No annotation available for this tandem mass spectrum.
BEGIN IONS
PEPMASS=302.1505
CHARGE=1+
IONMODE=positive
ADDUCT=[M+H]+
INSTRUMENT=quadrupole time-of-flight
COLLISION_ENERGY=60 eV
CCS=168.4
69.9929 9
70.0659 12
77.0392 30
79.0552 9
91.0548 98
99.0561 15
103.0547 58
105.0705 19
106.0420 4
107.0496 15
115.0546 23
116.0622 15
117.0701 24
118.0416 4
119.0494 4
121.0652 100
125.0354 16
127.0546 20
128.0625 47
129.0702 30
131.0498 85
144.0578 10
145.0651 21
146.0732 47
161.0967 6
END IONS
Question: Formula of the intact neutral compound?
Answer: C16H19N3O3
Question: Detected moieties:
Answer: methoxy, urea, benzene ring, pyrrolidine
Question: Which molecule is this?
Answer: 2-(4-methoxyphenyl)-N-(5-methyl-1,2-oxazol-3-yl)pyrrolidine-1-carboxamide
Question: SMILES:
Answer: COc1ccc(C2CCCN2C(=O)Nc2cc(C)on2)cc1
